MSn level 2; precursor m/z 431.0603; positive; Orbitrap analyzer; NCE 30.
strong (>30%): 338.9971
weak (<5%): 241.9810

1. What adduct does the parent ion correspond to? [M+H]+
2. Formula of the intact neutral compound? C20H19BrN2O4
3. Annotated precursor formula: C20H20BrN2O4+
4. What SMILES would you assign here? C12C(=O)N(N=Cc3cc(Br)c(OC)cc3OC)C(=O)C1C1C=CC2C12CC2
